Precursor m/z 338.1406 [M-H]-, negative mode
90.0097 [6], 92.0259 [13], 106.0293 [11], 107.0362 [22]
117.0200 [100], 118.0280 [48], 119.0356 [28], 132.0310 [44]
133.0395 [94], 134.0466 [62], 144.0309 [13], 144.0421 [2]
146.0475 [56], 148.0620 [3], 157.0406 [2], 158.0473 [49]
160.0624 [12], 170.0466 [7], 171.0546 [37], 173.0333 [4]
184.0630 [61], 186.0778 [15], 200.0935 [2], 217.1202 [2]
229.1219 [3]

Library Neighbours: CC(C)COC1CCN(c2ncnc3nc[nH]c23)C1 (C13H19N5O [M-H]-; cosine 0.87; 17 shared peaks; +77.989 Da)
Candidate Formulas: C13H21N7O2S (+0.4 ppm), C10H19F6N5O (-4.4 ppm), C14H22N5O3P (+5.5 ppm), C20H22ClN3 (-6.9 ppm), C17H25NO4S (-7.5 ppm); 47 CHNOPSFCl formulas within 10 ppm
Formula: C13H21N7O2S
Fragments: 184.0630 C9H6N5-, 160.0624 C7H6N5-, 158.0473 C7H4N5-, 146.0475 C6H4N5-, 134.0466 C5H4N5-, 132.0310 C5H2N5-, 119.0356 C5H3N4-, 117.0200 C5HN4-
Smiles: CN(C)S(=O)(=O)N1CCCCC1CNc1ncnc2nc[nH]c12
Instrument: Bruker timsTOF Pro 2
Collision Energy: 60 eV
Ccs: 174.0
